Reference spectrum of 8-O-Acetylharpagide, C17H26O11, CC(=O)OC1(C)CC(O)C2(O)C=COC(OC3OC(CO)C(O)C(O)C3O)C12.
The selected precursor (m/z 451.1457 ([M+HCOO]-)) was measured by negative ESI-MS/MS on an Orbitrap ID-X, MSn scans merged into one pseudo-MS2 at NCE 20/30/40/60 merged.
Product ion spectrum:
44.9978/100 = CHO2-; 59.0136/47 = C2H3O2-; 71.0137/16 = C3H3O2-; 89.0242/28 = C3H5O3-; 93.0345/20 = C6H5O-; 99.0087/21 = C4H3O3-; 119.0502/28 = C8H7O-; 121.0294/28 = C7H5O2-; 139.0399/35 = C7H7O3-; 165.0555/20 = C9H9O3-; 179.0558/66 = C6H11O6-; 183.0658/18 = C9H11O4-
